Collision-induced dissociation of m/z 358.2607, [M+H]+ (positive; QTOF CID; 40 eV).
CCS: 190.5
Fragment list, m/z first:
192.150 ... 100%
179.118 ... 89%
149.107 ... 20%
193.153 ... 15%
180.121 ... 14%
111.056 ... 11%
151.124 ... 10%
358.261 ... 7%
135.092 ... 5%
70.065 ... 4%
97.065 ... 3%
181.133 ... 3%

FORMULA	C20H31N5O
SMILES	CCn1nccc1C1CCN(CC2CCCOC2c2nccn2C)CC1
